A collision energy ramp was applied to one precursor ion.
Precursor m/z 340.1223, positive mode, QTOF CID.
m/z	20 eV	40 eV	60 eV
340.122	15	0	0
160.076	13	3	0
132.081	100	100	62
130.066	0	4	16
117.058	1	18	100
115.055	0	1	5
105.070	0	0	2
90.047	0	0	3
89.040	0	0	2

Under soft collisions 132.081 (C9H10N+) leads; under hard collisions 117.058 (C8H7N+) leads.
- Ion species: [M+H]+
- Fragment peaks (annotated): 160.076 C10H10NO+, 132.081 C9H10N+, 130.066 C9H8N+, 117.058 C8H7N+
- Which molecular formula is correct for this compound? C19H18ClN3O
- Enter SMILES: CCN(C(=O)C1CCCc2cccnc21)c1ccc(C#N)c(Cl)c1
